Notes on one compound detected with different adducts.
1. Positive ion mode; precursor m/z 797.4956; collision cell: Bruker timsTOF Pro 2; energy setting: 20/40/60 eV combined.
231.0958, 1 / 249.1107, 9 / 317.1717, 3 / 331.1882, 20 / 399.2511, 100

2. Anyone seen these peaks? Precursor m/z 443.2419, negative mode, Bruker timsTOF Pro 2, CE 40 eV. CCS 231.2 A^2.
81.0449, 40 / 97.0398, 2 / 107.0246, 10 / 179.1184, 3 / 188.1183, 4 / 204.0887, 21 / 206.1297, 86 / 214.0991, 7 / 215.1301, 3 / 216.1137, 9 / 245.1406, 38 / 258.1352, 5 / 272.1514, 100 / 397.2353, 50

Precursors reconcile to 398.2442 from 797.4956 as [2M+H]+, 398.2437 from 443.2419 as [M+HCOO]-.
Molecular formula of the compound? C21H30N6O2
Label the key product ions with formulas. from the [2M+H]+ precursor, 399.2511 C21H31N6O2+, 331.1882 C16H23N6O2+, 249.1107 C10H13N6O2+
SMILES: Cc1c(NC(=O)c2cnn(CC(=O)NC3CCCCC3)c2)cnn1C1CCCC1
Identify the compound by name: 1-[(cyclohexylcarbamoyl)methyl]-N-(1-cyclopentyl-5-methyl-1H-pyrazol-4-yl)-1H-pyrazole-4-carboxamide
